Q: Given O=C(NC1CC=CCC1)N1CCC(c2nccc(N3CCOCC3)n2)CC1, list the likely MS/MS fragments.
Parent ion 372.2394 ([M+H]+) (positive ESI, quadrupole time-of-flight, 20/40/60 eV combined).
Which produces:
>30%: 275.1513 [C14H19N4O2+]; 372.2403 [C20H30N5O2+]; 232.1452 [C13H18N3O+]. 5-30%: 249.1718 [C13H21N4O+]; 204.1139 [C11H14N3O+]; 247.1562 [C13H19N4O+]. <5%: 218.1285 [C12H16N3O+]; 205.1213; 217.1215; 206.1293 [C11H16N3O+]; 174.1033 [C10H12N3+]; 230.1297 [C13H16N3O+]; 203.1062; 160.0887 [C9H10N3+]; 216.1138 [C12H14N3O+]; 172.0878 [C10H10N3+]; 147.0880.
